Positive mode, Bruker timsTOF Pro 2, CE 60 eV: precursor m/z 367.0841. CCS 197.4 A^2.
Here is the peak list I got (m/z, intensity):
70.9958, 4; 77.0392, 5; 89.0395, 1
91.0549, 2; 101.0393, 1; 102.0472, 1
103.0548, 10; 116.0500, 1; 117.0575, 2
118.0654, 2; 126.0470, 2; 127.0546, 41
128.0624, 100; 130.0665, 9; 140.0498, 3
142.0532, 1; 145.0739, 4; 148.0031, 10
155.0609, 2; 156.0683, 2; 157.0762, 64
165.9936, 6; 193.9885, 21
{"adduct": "[M+H]+", "neutral_mass": "366.0762", "precursor_ion": "C16H14F3N4OS+", "fragments": "193.9885 C6H3F3NOS+, 165.9936 C5H3F3NS+, 157.0762 C10H9N2+, 148.0031 C5H4F2NS+, 140.0498 C10H6N+", "formula": "C16H13F3N4OS", "rdbe": "11", "groups": "amide, benzene ring, pyrazole, thiazole, trifluoromethyl", "smiles": "Cc1nc(C(F)(F)F)sc1C(=O)NCc1ccc(-c2ccn[nH]2)cc1", "name": "4-methyl-N-{[4-(1H-pyrazol-5-yl)phenyl]methyl}-2-(trifluoromethyl)-1,3-thiazole-5-carboxamide"}
